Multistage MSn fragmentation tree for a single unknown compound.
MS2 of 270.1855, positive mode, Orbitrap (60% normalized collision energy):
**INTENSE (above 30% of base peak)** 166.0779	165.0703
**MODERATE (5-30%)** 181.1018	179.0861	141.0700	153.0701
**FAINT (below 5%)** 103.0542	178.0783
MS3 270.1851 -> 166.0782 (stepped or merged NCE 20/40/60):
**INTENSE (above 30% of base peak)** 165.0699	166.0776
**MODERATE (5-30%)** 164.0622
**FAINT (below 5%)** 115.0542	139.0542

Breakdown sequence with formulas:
C18H24NO+ -(C5H14NO)-> C13H10+
1. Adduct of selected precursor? [M+H]+
2. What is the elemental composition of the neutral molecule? C18H23NO
3. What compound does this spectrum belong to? Lopac-O-3752
4. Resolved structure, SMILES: Cc1ccccc1C(OCCN(C)C)c1ccccc1
